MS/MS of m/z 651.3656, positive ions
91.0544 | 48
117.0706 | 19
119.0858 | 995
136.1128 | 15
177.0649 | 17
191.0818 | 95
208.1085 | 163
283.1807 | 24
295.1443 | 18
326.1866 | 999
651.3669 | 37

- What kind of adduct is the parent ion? [2M+H]+
- Neutral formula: C19H23N3O2
- Looking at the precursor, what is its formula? C38H47N6O4+
- Diagnostic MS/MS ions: 91.0544 = benzyl/tropylium
- Propose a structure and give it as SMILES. CCc1ccc(CNC(=O)NCc2cccc(C(=O)NC)c2)cc1
- MS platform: Bruker timsTOF Pro 2
- CE: 20/40/60 eV combined
- Collision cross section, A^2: 243.8
